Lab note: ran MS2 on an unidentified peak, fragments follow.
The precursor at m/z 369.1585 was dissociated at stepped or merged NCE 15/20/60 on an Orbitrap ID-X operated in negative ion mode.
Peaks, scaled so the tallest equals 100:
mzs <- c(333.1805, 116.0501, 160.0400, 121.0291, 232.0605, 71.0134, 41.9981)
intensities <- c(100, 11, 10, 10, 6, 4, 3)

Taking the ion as [M+Cl]-, the neutral mass is 369.1585 - 34.9694 = 334.1891 Da.
14 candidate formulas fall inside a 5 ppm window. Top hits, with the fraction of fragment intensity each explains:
C18H26N2O4 -0.5 ppm, 96%
C13H27ClN6O2 +2.1 ppm, 81%
C12H27N6O3P +2.6 ppm, 85%
C11H23FN8O3 +4.1 ppm, 85%
Record: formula C18H26N2O4; mass accuracy -0.5 ppm; RDBE 7; chosen by fragment support.
Fragments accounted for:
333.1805 C18H25N2O4-, loss of hydrogen chloride (ClH)
232.0605 C12H10NO4-, loss of C6H16ClN
160.0400 C9H6NO2-, loss of C9H20ClNO2
116.0501 C8H6N-, loss of C10H20ClNO4
71.0134 C3H3O2-, loss of C15H23ClN2O2
Annotation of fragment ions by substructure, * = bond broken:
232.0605 *C(=O)C(CCC(=O)O)NC(=O)c1ccccc1
160.0400 *C(=O)C(*)NC(=O)c1ccccc1
71.0134 *CCC(=O)O
Solution: proglumide (C18H26N2O4), SMILES CCCN(CCC)C(=O)C(CCC(=O)O)NC(=O)c1ccccc1.
